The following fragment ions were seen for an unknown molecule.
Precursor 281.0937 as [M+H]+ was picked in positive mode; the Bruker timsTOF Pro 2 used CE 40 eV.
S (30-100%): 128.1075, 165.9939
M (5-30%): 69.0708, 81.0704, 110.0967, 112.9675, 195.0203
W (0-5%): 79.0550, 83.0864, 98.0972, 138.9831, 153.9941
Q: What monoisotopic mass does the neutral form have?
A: 280.0857
Q: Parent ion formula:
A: C11H16F3N2OS+
Q: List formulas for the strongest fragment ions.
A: 165.9939 C5H3F3NS+; 128.1075 C7H14NO+; 110.0967 C7H12N+
Q: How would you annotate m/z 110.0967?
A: C7H12N+
Q: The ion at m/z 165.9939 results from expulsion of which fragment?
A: C6H13NO
Q: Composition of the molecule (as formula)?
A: C11H15F3N2OS
Q: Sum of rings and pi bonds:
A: 4
Q: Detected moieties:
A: alcohol; tertiary amine; thiazole; trifluoromethyl
Q: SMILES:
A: CC(C)(O)C1CN(Cc2ncc(C(F)(F)F)s2)C1
